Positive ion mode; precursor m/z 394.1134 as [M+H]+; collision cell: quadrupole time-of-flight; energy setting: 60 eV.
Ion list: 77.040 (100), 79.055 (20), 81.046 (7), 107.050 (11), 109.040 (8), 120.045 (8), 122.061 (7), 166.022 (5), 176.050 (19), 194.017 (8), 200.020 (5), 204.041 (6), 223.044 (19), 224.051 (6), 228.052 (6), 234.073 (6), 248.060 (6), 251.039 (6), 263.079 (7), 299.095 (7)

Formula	C17H14F3N5O3
Precursor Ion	C17H15F3N5O3+
Rdbe	12
Smiles	COc1ccc(-n2ncc(C(=O)Nc3ccc(O)c(C)c3)c2C(F)(F)F)nn1
